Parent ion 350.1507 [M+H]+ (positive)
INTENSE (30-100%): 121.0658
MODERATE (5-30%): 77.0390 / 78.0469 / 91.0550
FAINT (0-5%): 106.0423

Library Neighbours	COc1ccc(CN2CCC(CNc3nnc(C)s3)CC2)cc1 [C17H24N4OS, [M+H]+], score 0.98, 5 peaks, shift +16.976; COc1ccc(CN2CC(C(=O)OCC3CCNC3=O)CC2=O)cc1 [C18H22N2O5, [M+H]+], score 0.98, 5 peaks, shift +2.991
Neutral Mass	349.1426
Candidate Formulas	C20H19N3O3 (+2.2 ppm), C13H27F3NO2PS (-5.1 ppm), C20H19F4N (-5.6 ppm), C11H22F3N3O6 (-7.6 ppm); 64 CHNOPSFCl formulas within 10 ppm
Formula	C20H19N3O3
Fragments	121.0658 C8H9O+, 91.0550 C7H7+, 77.0390 C6H5+
Diagnostic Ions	121.0658 = methoxybenzyl; 91.0550 = benzyl/tropylium; 77.0390 = phenyl
Smiles	n1c(NC(=O)C2COc3ccccc32)ccn1Cc1ccc(OC)cc1
Instrument	Bruker timsTOF Pro 2
Collision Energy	60 eV
Ccs	186.0
